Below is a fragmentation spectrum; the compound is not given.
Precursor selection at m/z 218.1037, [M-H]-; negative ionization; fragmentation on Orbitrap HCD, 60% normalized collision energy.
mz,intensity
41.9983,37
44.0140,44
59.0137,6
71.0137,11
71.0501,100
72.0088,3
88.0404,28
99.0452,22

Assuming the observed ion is [M-H]-, M is 218.1037 + 1.0073 = 219.1110 Da.
Formula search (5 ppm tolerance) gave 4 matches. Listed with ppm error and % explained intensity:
C5H13F4N5 +1.2 ppm, 0%
C9H17NO5 +1.4 ppm, 100%
C10H21NS2 -2.6 ppm, 0%
C10H13N5O -4.7 ppm, 72%
C9H17NO5 explains m/z 88.0404 as C3H6NO2-, a fragment for which C10H13N5O has no subformula.
With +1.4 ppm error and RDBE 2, C9H17NO5 fits the fragments better than the alternatives.
Sub-formulas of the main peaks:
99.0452 C5H7O2-, loss of C4H9NO3
88.0404 C3H6NO2-, loss of C6H10O3
71.0501 C4H7O-, loss of C5H9NO4
71.0137 C3H3O2-, loss of C6H13NO3
59.0137 C2H3O2-, loss of C7H13NO3; acetate or sugar cross-ring ion
44.0140 CH2NO-, loss of C8H14O4
41.9983 CNO-, loss of C8H16O4; cyanate
Each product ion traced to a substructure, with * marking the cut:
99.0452 *C(=O)C(O)C(*)(C)C
88.0404 *NCCC(=O)O
71.0501 *C(C)(C)CO
71.0137 *CCC(=O)O
Superclass/class: Organooxygen compounds / Alcohols and polyols
Organisms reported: Caenorhabditis elegans
The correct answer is pantothenic acid, C9H17NO5, SMILES CC(C)(CO)C(O)C(=O)NCCC(=O)O.
